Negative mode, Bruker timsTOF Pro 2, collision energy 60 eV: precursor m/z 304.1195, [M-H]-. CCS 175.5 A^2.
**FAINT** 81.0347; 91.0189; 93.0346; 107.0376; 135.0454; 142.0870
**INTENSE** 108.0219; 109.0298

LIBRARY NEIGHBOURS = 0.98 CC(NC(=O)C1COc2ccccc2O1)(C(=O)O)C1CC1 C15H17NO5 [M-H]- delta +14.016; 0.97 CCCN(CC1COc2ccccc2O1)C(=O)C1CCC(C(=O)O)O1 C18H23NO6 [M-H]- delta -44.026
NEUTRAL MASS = 305.1263
FORMULA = C16H19NO5
GROUPS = carboxylic acid; amide; benzene ring
SMILES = C1Oc2ccccc2OC1C(=O)NC1(C(=O)O)CCCCC1
